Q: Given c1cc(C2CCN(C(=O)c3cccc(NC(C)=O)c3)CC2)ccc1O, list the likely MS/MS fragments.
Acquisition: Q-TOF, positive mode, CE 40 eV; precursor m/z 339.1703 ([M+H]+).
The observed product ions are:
(92.0508,4); (93.0345,2); (107.0501,7); (120.0452,3); (134.0606,29); (161.0964,3); (162.0554,100); (176.0713,3)
CCS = 188.5
